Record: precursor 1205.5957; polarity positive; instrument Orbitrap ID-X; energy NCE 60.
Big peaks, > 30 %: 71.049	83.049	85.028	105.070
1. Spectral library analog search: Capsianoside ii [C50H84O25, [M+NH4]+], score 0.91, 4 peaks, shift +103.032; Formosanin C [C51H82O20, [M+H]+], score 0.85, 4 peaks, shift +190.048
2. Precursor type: [M+H-H2O]+
3. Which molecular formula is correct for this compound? C58H94O27
4. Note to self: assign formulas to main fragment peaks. 85.028 C4H5O2+, 83.049 C5H7O+, 71.049 C4H7O+
5. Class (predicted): Prenol lipids / Terpene glycosides
6. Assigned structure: C1C=C2C3CC(C)(C)CCC3(C(=O)OC3OCC(O)C(O)C3OC3OC(C)C(OC4OCC(O)C(OC5OC(C)C(O)C(O)C5O)C4O)C(O)C3O)CCC2(C)C2(C)CC(O)C3C(C)(CO)C(OC4OC(CO)C(O)C(O)C4O)C(O)CC3(C)C12
7. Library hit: Mi-saponin A
8. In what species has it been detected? Madhuca longifolia, Mimusops elengi and 2 more
